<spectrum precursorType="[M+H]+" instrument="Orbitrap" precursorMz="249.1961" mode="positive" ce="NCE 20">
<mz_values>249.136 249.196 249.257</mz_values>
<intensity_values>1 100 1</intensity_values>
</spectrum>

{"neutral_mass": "248.1889", "formula": "C15H24N2O"}
